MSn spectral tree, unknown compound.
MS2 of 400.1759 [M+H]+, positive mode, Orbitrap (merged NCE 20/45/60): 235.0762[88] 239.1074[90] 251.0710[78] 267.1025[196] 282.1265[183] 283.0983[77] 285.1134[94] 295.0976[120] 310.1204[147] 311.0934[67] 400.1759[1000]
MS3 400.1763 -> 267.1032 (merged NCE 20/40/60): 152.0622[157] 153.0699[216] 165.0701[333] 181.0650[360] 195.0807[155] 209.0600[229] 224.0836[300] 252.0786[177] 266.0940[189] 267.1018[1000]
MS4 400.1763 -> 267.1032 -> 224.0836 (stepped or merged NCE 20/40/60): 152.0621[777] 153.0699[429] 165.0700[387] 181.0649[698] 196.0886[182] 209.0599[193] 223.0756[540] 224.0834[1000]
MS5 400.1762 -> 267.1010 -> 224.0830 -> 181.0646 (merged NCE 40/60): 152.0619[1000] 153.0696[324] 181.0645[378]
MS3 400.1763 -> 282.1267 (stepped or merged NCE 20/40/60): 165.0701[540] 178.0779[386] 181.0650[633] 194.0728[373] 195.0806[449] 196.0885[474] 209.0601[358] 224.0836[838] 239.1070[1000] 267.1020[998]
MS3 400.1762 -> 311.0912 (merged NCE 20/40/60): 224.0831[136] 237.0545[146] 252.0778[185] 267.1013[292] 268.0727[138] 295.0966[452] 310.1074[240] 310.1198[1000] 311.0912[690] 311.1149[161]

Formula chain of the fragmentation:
C22H26NO6+ -(C5H11NO3)-> C17H15O3+ -(C2H3O)-> C15H12O2+ -(C2H3O)-> C13H9O+
C22H26NO6+ -(C4H11NO)-> C18H15O5+
What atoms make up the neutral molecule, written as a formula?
C22H25NO6
What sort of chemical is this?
Tropones
Give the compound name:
colchicine
What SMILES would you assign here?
O(C)c1c(OC)c(OC)cc2c1-c1ccc(OC)c(=O)cc1C(NC(C)=O)CC2
Literature-reported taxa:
Colchicum autumnale, Colchicum speciosum, Colchicum ritchii, Colchicum bulbocodium and 32 more
